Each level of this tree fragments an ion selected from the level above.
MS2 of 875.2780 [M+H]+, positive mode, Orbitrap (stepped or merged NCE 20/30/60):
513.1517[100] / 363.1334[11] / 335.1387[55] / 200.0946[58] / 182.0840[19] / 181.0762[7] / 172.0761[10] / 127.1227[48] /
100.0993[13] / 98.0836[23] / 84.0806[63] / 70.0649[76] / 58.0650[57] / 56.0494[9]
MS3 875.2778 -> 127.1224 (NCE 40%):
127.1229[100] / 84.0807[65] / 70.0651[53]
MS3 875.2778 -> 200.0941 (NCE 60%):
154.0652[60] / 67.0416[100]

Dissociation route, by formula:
C47H45ClFN6O6S+ -(C40H30ClFN4O6S)-> C7H15N2+
Top-ranked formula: C47H44ClFN6O6S
What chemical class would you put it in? Phenylpropanoic acids
Proposed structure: COc1ccccc1-c1nccc(COc2ccccc2CC(Oc2ncnc3sc(-c4ccc(F)cc4)c(-c4ccc(OCCN5CCN(C)CC5)c(Cl)c4C)c23)C(=O)O)n1
